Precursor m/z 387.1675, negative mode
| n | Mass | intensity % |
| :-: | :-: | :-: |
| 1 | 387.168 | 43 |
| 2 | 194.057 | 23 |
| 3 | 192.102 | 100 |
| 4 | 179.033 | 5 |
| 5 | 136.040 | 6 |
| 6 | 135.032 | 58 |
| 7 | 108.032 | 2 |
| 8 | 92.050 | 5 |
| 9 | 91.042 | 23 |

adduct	[M-H]-
formula	C19H24N4O5
smiles	CCCCOC(=O)c1ccc(NC(=O)CNC(=O)c2cn(C)nc2OC)cc1
instrument	Orbitrap ID-X
collision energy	NCE 20/30/60 merged
